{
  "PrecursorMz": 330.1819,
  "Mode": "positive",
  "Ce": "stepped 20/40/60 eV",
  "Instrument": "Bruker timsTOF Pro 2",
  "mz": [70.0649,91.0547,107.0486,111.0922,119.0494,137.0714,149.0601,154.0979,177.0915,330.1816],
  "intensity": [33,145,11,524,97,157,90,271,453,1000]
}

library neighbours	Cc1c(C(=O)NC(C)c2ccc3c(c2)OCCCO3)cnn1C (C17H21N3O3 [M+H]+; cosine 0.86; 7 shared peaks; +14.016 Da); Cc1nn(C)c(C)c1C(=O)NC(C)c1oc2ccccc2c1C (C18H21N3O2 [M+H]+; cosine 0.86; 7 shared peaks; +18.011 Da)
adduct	[M+H]+
neutral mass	329.1739
formula	C18H23N3O3
fragments	177.0915 C11H13O2+, 154.0979 C7H12N3O+, 149.0601 C9H9O2+, 137.0714 C7H9N2O+, 119.0494 C8H7O+, 111.0922 C6H11N2+, 91.0547 C7H7+
smiles	c1(C(C)NC(=O)c2c(C)nn(C)c2C)ccc2c(c1)OCCCO2
